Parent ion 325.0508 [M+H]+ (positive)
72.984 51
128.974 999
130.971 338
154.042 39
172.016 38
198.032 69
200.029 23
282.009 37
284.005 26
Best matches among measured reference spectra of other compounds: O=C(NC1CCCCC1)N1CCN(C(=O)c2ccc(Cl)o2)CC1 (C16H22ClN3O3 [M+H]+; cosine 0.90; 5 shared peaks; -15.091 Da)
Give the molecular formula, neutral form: C15H14Cl2N2O2
Fragmentation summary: 282.009 C13H10Cl2NO2+; 198.032 C9H9ClNO2+; 172.016 C7H7ClNO2+; 154.042 C8H9ClN+; 128.974 C5H2ClO2+; 72.984 C3H2Cl+
Substructures: amide, aniline nitrogen, benzene ring, piperazine, furan, aryl chloride
Inferred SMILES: O=C(c1ccc(Cl)o1)N1CCN(c2cccc(Cl)c2)CC1
Instrument: Bruker timsTOF Pro 2
Energy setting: 40 eV
CCS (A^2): 176.9
